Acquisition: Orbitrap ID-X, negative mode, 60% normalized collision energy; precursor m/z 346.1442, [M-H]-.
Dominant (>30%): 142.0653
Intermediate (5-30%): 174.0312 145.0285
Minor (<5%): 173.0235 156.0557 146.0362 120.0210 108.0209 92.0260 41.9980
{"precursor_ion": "C22H20NO3-", "formula": "C22H21NO3", "groups": "amide; ketone; benzene ring", "smiles": "CCOc1ccc(C(=O)CCC(=O)Nc2cccc3ccccc23)cc1"}
